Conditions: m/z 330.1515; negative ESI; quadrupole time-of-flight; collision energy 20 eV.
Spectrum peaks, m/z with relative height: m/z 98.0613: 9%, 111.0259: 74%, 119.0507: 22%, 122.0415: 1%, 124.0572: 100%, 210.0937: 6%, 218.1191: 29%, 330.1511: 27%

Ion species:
[M-H]-
Determine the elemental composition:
C19H22FNO3
Going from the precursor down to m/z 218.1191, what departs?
C6H5FO
Structure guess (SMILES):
CN(CCc1ccccc1O)C(=O)C(C)(C)Oc1ccc(F)cc1
What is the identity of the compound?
2-(4-fluorophenoxy)-N-[2-(2-hydroxyphenyl)ethyl]-N,2-dimethylpropanamide
